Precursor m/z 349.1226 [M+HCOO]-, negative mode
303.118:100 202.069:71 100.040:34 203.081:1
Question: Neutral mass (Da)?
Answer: 304.1245
Question: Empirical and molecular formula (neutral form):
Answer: C16H20N2O2S
Question: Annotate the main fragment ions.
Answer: 303.118 C16H19N2O2S-, 202.069 C12H12NS-, 100.040 C4H6NO2-
Question: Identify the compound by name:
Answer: N-(1-hydroxypropan-2-yl)-2-[2-methyl-4-(4-methylphenyl)-1,3-thiazol-5-yl]acetamide
Question: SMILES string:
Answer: Cc1ccc(-c2nc(C)sc2CC(=O)NC(C)CO)cc1
Question: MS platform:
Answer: Bruker timsTOF Pro 2
Question: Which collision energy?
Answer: 20 eV
Question: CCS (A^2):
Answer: 187.7
